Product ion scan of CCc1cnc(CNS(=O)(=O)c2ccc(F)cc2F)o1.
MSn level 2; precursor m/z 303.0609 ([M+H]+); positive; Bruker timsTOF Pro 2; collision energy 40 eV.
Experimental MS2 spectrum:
m/z:
67.0416 68.0493 80.0494 82.0649 83.0491 110.0602 113.0190 129.0145 176.9815
height:
6 4 6 15 4 100 2 3 3
